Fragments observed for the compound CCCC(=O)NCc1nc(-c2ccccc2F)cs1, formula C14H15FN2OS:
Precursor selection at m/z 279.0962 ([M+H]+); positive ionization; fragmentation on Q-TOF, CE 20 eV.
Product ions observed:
peak 192.028 100
peak 194.025 6
peak 209.055 91
peak 211.052 5
peak 279.096 28
